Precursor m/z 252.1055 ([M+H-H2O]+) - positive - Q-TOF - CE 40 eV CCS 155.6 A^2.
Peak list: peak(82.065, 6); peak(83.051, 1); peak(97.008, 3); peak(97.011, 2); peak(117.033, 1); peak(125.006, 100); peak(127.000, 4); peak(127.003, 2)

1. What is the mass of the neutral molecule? 269.1086
2. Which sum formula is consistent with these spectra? C13H19NO3S
3. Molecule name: N-[(3-ethoxy-1-hydroxycyclobutyl)methyl]-5-methylthiophene-2-carboxamide
4. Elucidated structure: C(NC(=O)c1ccc(C)s1)C1(O)CC(OCC)C1
